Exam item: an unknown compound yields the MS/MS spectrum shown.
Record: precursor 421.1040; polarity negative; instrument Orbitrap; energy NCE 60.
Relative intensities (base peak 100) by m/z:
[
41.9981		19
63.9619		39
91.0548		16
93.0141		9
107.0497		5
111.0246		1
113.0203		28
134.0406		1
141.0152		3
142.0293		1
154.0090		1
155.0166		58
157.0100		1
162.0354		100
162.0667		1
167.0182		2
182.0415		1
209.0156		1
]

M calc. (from [M-H]-): 421.1040 + 1.0073 = 422.1113 Da
Formula: C20H20F2N2O4S, +0.2 ppm, RDBE 11 (one of 126 candidates at 5 ppm).
Product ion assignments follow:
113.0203 C6H3F2-, loss of C14H16N2O4S
93.0141 C6H2F-, loss of C14H17FN2O4S
91.0548 C7H7-, loss of C13H12F2N2O4S
63.9619 O2S-, loss of C20H19F2N2O2
41.9981 CNO-, loss of C19H19F2NO3S; cyanate
Fragment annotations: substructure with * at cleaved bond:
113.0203 *c1ccc(F)cc1F
91.0548 *c1ccc(C)cc1
Verdict: Cc1ccc(S(=O)(=O)CCCN2C(=O)NC(C)(c3ccc(F)cc3F)C2=O)cc1 (formula C20H20F2N2O4S).
